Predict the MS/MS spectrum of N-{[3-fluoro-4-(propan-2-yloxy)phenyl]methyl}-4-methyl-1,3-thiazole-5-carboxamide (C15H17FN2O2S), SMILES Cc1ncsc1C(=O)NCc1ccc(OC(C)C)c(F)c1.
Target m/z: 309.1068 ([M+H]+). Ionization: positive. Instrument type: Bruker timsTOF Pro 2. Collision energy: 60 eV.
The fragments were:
strong (>30%): 77.0386 [C6H5+] 100.0218 [C4H6NS+] 125.0401 [C7H6FO+]
medium (5-30%): 73.0107 99.0135 [C4H5NS+] 105.0338 [C7H5O+]
weak (<5%): 70.9950 126.0015
CCS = 183.7
